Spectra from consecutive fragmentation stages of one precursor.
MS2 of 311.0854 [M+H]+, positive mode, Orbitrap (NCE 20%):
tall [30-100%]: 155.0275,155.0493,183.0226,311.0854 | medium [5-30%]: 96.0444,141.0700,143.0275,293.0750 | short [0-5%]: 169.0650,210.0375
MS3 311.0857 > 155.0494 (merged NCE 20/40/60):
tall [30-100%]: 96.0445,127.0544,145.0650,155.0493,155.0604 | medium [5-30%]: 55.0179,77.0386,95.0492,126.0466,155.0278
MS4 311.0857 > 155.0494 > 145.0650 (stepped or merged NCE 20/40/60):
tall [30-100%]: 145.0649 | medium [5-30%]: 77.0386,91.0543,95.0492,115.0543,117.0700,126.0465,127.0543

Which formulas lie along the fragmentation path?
C17H15N2O2S+ -(C6H8N2OS)-> C11H7O+
{"formula": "C17H14N2O2S", "class": "Naphthalenes", "smiles": "c12ccccc1c(C(=O)CSc1nc(=O)cc(C)[nH]1)ccc2"}
